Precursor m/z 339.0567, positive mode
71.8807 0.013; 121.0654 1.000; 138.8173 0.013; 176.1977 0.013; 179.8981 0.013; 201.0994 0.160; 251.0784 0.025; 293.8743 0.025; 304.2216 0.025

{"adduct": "[M+H]+", "formula": "C13H11FN4O4S", "smiles": "N#CCCn1ccc(NS(=O)(=O)c2ccc(C(=O)O)cc2F)n1", "name": "4-{[1-(2-cyanoethyl)-1H-pyrazol-3-yl]sulfamoyl}-3-fluorobenzoic acid", "instrument": "Bruker timsTOF Pro 2", "collision_energy": "40 eV", "ccs": "191.0"}
